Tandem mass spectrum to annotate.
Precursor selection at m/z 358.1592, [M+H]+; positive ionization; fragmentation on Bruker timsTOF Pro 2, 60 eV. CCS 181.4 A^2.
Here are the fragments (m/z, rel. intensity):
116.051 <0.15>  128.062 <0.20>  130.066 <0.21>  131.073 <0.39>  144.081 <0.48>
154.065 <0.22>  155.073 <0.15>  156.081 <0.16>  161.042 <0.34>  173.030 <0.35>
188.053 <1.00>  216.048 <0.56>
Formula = C19H23N3O2S
Name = 4-[(4aS,7aR)-4-methyl-octahydropyrrolo[3,4-b][1,4]oxazine-6-carbonyl]-2-(2,4-dimethylphenyl)-1,3-thiazole
Smiles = Cc1ccc(-c2nc(C(=O)N3CC4OCCN(C)C4C3)cs2)c(C)c1
